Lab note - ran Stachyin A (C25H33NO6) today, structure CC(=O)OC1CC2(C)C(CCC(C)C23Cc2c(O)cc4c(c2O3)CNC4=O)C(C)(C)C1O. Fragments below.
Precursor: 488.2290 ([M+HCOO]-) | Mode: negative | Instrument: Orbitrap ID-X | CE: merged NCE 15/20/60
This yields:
mass: 177.043 382.199 442.221
INTENSITY: 100 31 94
